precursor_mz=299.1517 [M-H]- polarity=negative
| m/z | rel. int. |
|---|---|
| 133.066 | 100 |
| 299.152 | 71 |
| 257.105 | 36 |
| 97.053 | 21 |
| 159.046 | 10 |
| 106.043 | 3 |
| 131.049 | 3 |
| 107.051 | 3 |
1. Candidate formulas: C16H20N4O2 (+1.2 ppm), C10H22F2N4O4 (-6.4 ppm), C8H25ClN8S (-7.2 ppm), C9H25FN6S2 (+7.9 ppm), C14H19F3N4 (+9.3 ppm); 25 CHNOPSFCl formulas within 10 ppm
2. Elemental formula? C16H20N4O2
3. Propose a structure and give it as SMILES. CC(C)n1cnnc1CNC(=O)C1CCOc2ccccc21
4. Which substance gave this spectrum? N-{[4-(propan-2-yl)-4H-1,2,4-triazol-3-yl]methyl}-3,4-dihydro-2H-1-benzopyran-4-carboxamide
5. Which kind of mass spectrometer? Bruker timsTOF Pro 2
6. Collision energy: stepped 20/40/60 eV
7. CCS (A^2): 169.9
